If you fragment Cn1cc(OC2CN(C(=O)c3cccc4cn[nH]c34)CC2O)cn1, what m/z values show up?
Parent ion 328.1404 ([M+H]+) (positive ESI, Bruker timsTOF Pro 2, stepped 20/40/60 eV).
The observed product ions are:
tall [above 30% of base peak]: 145.041 [C8H5N2O+]. medium [5-30%]: 328.141 [C16H18N5O3+] / 117.045 [C7H5N2+] / 90.035.
CCS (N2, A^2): 179.4
